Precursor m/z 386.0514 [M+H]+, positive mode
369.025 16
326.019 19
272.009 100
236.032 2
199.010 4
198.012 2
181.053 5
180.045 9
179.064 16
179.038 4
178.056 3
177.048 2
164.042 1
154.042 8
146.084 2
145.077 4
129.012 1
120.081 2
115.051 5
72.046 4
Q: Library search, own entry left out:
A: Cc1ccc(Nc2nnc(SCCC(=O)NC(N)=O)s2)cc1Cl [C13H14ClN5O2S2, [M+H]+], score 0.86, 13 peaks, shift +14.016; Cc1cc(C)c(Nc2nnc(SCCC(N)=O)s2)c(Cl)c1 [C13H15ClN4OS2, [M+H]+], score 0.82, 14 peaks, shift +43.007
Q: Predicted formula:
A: C14H16ClN5O2S2
Q: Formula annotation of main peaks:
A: 369.025 C14H14ClN4O2S2+, 326.019 C13H13ClN3OS2+, 272.009 C10H11ClN3S2+, 154.042 C8H9ClN+, 115.051 C4H7N2O2+, 72.046 C3H6NO+
Q: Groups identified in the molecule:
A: amide; imide; aniline nitrogen; urea; thioether; benzene ring; aryl chloride
Q: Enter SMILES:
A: Cc1cc(C)c(Nc2nnc(SCCC(=O)NC(N)=O)s2)c(Cl)c1
Q: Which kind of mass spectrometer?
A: Bruker timsTOF Pro 2
Q: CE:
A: 20/40/60 eV combined
Q: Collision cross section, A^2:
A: 187.0
